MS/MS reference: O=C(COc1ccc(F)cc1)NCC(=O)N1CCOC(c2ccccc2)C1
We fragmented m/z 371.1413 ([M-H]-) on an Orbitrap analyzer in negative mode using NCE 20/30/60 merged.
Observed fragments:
S (30-100%): m/z 111.0245
M (5-30%): m/z 119.0496 [C8H7O-], 124.0560 [C7H7FN-], 168.0458, 206.0809, 226.0513, 313.1344 [C18H18FN2O2-], 371.1400 [C20H20FN2O4-]
W (0-5%): m/z 114.0194 [C4H4NO3-], 152.0511
